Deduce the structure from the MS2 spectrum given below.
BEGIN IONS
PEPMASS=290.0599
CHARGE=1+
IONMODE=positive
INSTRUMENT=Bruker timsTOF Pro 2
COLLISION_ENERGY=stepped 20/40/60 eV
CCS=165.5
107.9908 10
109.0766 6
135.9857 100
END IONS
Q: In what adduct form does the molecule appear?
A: [M+H]+
Q: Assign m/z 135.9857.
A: C6H2NOS+
Q: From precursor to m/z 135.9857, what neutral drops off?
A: C7H10N2O2
Q: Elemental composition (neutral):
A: C13H11N3O3S
Q: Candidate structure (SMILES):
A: N#Cc1csc(C(=O)N(C2CC2)C2CC(=O)NC2=O)c1
